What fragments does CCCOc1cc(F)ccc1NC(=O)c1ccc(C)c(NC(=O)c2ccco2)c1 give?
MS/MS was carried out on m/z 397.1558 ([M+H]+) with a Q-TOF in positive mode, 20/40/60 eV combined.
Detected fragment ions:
BEGIN PEAKS
pic 77.039 / 3
pic 79.055 / 3
pic 81.034 / 3
pic 95.013 / 14
pic 144.081 / 5
pic 172.076 / 9
pic 200.071 / 16
pic 228.066 / 100
END PEAKS
CCS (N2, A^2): 198.9
